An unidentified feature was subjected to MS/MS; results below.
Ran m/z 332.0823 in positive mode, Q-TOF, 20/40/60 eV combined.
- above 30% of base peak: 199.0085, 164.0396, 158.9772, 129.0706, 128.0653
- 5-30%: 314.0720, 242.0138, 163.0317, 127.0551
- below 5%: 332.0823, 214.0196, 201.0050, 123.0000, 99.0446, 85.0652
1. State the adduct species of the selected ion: [M+H]+
2. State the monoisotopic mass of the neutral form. 331.0742
3. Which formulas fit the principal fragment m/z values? 314.0720 C15H18Cl2NO2+; 242.0138 C11H10Cl2NO+; 199.0085 C10H9Cl2+; 164.0396 C10H9Cl+; 163.0317 C10H8Cl+; 158.9772 C7H5Cl2+; 129.0706 C10H9+; 127.0551 C10H7+
4. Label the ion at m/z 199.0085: C10H9Cl2+
5. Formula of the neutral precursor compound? C15H19Cl2NO3
6. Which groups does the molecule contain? amide, alcohol, benzene ring, aryl chloride
7. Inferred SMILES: CC(C)(O)C(O)C(=O)NCC1CC1c1ccc(Cl)cc1Cl
